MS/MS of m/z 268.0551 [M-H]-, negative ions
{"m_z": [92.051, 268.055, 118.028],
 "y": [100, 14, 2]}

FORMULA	C14H11N3OS
GROUPS	amide, benzene ring, pyridine
SMILES	O=C(Cc1ccncc1)Nc1ccc2sncc2c1
INSTRUMENT	Bruker timsTOF Pro 2
COLLISION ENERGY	20 eV
CCS	163.7
